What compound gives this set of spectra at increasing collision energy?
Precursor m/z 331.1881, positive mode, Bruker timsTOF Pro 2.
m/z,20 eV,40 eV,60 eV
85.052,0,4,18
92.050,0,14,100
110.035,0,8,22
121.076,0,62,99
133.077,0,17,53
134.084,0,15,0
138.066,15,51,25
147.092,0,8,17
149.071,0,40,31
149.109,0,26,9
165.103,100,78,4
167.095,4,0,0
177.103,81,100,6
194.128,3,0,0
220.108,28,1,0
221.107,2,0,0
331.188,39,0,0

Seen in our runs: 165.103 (C9H13N2O+) tops the low-energy scan, 92.050 (C6H6N+) tops the high-energy scan.
Precursor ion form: [M+H]+. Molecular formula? C16H22N6O2. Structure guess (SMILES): CCn1cc(NC(=O)NCc2cccnc2N2CCOCC2)cn1.
